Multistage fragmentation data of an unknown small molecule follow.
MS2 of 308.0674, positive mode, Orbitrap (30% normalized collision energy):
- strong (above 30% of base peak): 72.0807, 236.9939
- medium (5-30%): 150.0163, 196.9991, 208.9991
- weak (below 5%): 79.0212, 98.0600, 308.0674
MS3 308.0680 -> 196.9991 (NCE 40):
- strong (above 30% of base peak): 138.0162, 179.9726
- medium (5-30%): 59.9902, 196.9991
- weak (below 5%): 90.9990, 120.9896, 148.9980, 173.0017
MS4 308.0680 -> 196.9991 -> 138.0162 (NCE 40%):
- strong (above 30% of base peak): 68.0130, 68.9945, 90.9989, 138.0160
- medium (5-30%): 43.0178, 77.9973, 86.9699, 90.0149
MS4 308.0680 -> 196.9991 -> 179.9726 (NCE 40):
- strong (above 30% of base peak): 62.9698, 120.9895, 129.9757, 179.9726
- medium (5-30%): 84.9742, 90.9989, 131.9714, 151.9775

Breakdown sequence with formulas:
C11H13F3N3O2S+ -(C6H9NO)-> C5H4F3N2OS+ -(CHNS)-> C4H3F3NO+
C11H13F3N3O2S+ -(C6H9NO)-> C5H4F3N2OS+ -(H3N)-> C5HF3NOS+
1. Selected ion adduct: [M+H]+
2. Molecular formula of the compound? C11H12F3N3O2S
3. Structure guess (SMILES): c1c(C(F)(F)F)[nH]c(SCC(=O)N2CCCC2)nc1=O
